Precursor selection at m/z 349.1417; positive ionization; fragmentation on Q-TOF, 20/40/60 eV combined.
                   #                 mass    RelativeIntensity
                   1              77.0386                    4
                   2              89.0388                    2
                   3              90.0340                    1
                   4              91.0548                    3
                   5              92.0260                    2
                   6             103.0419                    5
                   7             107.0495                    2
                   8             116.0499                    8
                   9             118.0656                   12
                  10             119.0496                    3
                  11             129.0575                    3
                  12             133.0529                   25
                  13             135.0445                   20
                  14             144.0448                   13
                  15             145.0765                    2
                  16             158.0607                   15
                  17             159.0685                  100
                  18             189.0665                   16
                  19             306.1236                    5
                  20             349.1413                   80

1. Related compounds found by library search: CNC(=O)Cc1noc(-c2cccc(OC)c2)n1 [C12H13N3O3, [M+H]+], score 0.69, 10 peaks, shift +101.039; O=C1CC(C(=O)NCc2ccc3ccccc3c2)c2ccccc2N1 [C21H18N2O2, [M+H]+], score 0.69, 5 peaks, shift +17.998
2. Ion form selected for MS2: [M+H]+
3. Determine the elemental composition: C18H16N6O2
4. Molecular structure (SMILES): COc1ccc(-c2nc(Cn3nnc(-c4ccc(C)cc4)n3)no2)cc1
